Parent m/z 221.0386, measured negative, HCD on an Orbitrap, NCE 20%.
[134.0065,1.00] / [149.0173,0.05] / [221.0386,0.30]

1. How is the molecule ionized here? [M-H]-
2. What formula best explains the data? C10H10N2O2S
3. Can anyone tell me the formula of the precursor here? C10H9N2O2S-
4. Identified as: 1-methyl-4-(2-methyl-1,3-thiazol-4-yl)-1H-pyrrole-2-carboxylic acid
5. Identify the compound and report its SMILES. Cc1nc(-c2cc(C(=O)O)n(C)c2)cs1
